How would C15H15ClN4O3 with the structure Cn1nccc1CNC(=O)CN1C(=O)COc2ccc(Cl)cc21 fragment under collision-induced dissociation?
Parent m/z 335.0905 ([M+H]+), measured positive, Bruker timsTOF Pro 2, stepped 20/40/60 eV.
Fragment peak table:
ABUNDANT (30-100%): [95.0606]
LESS ABUNDANT (5-30%): [335.0911; 196.0164; 168.0217]
LOW ABUNDANCE (0-5%): [224.0114; 141.0105; 112.0874; 83.0605]
CCS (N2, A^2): 174.3
